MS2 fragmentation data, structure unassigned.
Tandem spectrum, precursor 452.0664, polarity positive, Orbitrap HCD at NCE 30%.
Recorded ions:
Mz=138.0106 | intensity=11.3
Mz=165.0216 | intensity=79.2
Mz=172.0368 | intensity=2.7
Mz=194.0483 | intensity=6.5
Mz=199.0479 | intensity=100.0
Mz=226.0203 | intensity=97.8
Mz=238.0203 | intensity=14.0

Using [M+H]+, the arithmetic 452.0664 - 1.0073 gives 451.0591 Da for M.
181 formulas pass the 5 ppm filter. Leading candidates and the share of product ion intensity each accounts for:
C20H10F5N3O4 -0.1 ppm, 100%
C18H7F2N9O4 +0.5 ppm, 100%
C18H13ClF3N7S -0.6 ppm, 100%
C14H12F3N5O9 +0.9 ppm, 100%
Coverage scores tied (C18H13ClF3N7S, C20H10F5N3O4); formula set to C18H13ClF3N7S (-0.6 ppm, RDBE 14).
Fragment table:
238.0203 C10H9ClN3S+, loss of C8H5F3N4
226.0203 C9H9ClN3S+, loss of C9H5F3N4
194.0483 C9H9ClN3+, loss of C9H5F3N4S
Substructure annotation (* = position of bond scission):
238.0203 *CSc1nnc(-c2ccccc2Cl)n1C
226.0203 *Sc1nnc(-c2ccccc2Cl)n1C
194.0483 *c1nnc(-c2ccccc2Cl)n1C
Conclusion: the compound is Cn1c(SCc2nnnn2-c2ccc(C(F)(F)F)cc2)nnc1-c1ccccc1Cl, formula C18H13ClF3N7S.
